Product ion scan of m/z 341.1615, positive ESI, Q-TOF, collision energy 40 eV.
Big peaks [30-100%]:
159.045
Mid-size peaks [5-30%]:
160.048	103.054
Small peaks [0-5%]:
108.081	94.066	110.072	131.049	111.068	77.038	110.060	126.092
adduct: [M+H]+
candidate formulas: C18H20N4O3 (+2.0 ppm), C17H24O7 (+5.9 ppm), C8H21ClF4N8 (+8.3 ppm); 50 CHNOPSFCl formulas within 10 ppm
formula: C18H20N4O3
fragments: 159.045 C10H7O2+, 110.072 C5H8N3+, 103.054 C8H7+
name: 4-[(3S,4S)-4-methoxy-1-(3-methyl-1-benzofuran-2-carbonyl)pyrrolidin-3-yl]-1-methyl-1H-1,2,3-triazole
smiles: n1nn(C)cc1C1CN(C(=O)c2oc3ccccc3c2C)CC1OC
